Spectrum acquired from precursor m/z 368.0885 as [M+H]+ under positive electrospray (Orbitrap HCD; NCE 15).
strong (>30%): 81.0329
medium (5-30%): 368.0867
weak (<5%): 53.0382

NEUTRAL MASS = 367.0809
CANDIDATE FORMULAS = C11H13N9O4S (+0.3 ppm), C18H19ClFNO2S (+0.9 ppm), C14H20F2NO4PS (-1.8 ppm), C11H21F3NO5PS (-4.9 ppm); 66 CHNOPSFCl formulas within 5 ppm
FORMULA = C18H19ClFNO2S
GROUPS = amide, thioether, benzene ring, piperidine, furan, aryl fluoride, aryl chloride
SMILES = O=C(c1c(F)cccc1Cl)N1CCC(CSCc2ccco2)CC1
